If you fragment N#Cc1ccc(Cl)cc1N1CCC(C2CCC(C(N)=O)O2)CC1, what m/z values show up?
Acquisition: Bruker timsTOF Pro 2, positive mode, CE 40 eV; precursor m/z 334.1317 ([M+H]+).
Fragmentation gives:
# mz|rel. int.
79.054|6
81.070|5
107.086|12
109.102|21
135.081|5
138.011|5
152.107|6
165.022|100
179.038|8
202.043|6
228.057|5
245.084|5
271.100|7
289.111|13
CCS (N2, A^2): 171.2
